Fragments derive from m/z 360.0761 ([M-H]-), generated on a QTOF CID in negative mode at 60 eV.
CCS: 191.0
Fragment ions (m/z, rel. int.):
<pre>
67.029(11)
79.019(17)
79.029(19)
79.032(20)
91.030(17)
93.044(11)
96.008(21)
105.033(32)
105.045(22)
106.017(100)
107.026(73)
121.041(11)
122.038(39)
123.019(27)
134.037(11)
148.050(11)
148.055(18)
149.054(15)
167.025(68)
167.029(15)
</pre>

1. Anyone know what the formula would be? C17H16ClN3O4
2. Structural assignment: CC1C(c2cccc(Cl)c2)OCCN1C(=O)c1cnc(C(=O)O)cn1
